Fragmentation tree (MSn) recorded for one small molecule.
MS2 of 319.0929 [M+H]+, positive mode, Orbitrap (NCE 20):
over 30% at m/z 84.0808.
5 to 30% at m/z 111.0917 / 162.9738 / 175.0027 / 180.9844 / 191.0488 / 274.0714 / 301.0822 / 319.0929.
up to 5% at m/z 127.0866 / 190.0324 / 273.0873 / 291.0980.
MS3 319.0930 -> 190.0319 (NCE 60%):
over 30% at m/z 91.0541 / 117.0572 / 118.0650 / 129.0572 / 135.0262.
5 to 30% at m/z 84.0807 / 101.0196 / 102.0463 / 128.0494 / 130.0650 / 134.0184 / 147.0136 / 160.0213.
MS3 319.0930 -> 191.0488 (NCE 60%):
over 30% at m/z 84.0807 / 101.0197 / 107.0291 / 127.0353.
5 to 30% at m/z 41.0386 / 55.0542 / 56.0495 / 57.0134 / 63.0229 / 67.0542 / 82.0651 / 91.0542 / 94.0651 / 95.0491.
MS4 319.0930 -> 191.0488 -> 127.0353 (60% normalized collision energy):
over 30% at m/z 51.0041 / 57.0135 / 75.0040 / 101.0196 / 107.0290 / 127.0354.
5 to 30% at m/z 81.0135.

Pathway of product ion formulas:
C13H17F2N2O3S+ -(C7H6F2)-> C6H11N2O3S+
FORMULA	C13H16F2N2O3S
SMILES	O=S(=O)(NC1CCCCNC1=O)c1cc(F)c(C)cc1F
